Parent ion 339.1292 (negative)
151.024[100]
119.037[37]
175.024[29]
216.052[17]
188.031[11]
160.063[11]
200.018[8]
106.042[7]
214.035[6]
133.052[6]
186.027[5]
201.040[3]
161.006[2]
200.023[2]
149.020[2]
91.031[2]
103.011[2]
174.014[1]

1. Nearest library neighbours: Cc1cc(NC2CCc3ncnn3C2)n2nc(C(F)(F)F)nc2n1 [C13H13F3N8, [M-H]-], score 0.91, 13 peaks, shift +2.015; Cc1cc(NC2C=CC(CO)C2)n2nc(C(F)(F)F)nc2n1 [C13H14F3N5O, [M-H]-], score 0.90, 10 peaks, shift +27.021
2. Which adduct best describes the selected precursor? [M-H]-
3. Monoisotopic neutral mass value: 340.1372
4. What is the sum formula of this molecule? C13H15F3N8
5. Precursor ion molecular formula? C13H14F3N8-
6. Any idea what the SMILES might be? Cc1cc(NCCCc2ncnn2C)n2nc(C(F)(F)F)nc2n1
7. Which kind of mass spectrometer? Bruker timsTOF Pro 2
8. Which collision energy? 60 eV
9. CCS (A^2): 173.6
